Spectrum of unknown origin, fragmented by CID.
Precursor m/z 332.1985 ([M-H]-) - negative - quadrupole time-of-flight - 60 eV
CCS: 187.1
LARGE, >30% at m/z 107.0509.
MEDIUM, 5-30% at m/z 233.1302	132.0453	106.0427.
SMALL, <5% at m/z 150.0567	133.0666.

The [M-H]- assignment implies a neutral mass of 332.1985 + 1.0073 = 333.2058 Da.
Formula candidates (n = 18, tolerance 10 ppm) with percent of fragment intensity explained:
C11H27N9OS -0.5 ppm, 95%
C18H27N3O3 +1.6 ppm, 100%
C14H23N9O +9.7 ppm, 100%
The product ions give C18H27N3O3 and C14H23N9O the same support; formula: C18H27N3O3 (+1.6 ppm, RDBE 7).
Fragment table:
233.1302 C13H17N2O2-, loss of C5H9NO
150.0567 C8H8NO2-, loss of C10H18N2O
132.0453 C8H6NO-, loss of C10H20N2O2
107.0509 C7H7O-, loss of C11H19N3O2
Which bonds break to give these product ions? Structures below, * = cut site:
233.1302 *N1CCC(NC(=O)c2cccc(C)c2O)CC1
150.0567 *NC(=O)c1cccc(C)c1O
132.0453 *NC(=O)c1cccc(C)c1*
107.0509 *c1cccc(C)c1O
Everything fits Cc1cccc(C(=O)NC2CCN(C(=O)NC(C)(C)C)CC2)c1O, a C18H27N3O3 molecule.
